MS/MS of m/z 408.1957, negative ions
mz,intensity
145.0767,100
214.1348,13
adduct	[M-H]-
neutral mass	409.2026
formula	C21H24FN7O
name	4-[1-(3-ETHYLPHENYL)-1H-1,2,3,4-TETRAZOL-5-YL]-N-(3-FLUORO-4-METHYLPHENYL)PIPERAZINE-1-CARBOXAMIDE
smiles	CCc1cccc(-n2nnnc2N2CCN(C(=O)Nc3ccc(C)c(F)c3)CC2)c1
instrument	Orbitrap ID-X
collision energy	20% (normalized)
